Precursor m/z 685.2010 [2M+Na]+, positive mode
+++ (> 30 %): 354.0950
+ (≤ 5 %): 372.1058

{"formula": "C13H13F4N5O", "fragments": "354.0950 C13H13F4N5NaO+", "instrument": "Bruker timsTOF Pro 2", "collision_energy": "20 eV", "ccs": "254.8"}
